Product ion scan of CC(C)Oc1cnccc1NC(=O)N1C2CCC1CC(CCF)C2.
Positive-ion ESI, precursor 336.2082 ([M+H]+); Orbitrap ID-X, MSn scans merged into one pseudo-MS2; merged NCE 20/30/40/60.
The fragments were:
| m/z | rel. int. |
|---|---|
| 51.0229 | 44 |
| 54.0338 | 79 |
| 66.0338 | 55 |
| 67.0541 | 57 |
| 77.0385 | 29 |
| 79.0541 | 32 |
| 81.0446 | 245 |
| 93.0447 | 76 |
| 93.0698 | 42 |
| 95.0491 | 30 |
| 109.0396 | 29 |
| 137.0345 | 999 |
| 141.1073 | 109 |
| 158.1339 | 349 |
| 179.0815 | 29 |
| 336.2080 | 37 |
